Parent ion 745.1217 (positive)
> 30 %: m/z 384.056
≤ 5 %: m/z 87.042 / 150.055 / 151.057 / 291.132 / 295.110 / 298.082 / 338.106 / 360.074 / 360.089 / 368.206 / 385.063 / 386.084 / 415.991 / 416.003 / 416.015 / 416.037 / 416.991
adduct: [2M+Na]+
formula: C15H15N5O2S2
smiles: NC(=O)c1cnn(CCc2nc3sc4c(c3c(=O)[nH]2)CCSC4)c1
instrument: Bruker timsTOF Pro 2
collision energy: 20/40/60 eV combined
ccs: 247.3
